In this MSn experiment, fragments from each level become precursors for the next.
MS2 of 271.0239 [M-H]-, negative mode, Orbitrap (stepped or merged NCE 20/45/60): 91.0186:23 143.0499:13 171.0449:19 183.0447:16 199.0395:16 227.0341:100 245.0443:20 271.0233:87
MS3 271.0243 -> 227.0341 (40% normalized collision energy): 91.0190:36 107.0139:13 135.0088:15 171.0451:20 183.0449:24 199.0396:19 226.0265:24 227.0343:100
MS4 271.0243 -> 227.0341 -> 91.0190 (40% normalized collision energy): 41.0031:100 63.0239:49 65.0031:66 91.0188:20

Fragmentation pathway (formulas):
C14H7O6- -(CO2)-> C13H7O4-
1. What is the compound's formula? C14H8O6
2. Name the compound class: Benzopyrans / 1-benzopyrans
3. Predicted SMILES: O=C(O)c1cc(O)c2c(=O)c3cc(O)ccc3oc2c1
